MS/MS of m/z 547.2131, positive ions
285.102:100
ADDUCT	[2M+Na]+
FORMULA	C14H15FN2O2
INSTRUMENT	Bruker timsTOF Pro 2
COLLISION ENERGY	20/40/60 eV combined
CCS	234.7
